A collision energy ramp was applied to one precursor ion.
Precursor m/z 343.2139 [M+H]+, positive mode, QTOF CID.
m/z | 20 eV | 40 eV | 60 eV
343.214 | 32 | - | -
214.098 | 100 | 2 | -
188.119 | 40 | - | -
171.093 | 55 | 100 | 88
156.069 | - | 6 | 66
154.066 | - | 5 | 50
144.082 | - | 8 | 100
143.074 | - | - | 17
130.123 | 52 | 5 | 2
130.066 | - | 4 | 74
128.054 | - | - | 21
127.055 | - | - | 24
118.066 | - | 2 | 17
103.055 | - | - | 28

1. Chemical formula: C19H26N4O2
2. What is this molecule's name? 3-{[2-(3-methyl-1H-pyrazol-1-yl)phenyl]methyl}-1-[2-(oxan-2-yl)ethyl]urea
3. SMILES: Cc1ccn(-c2ccccc2CNC(=O)NCCC2CCCCO2)n1
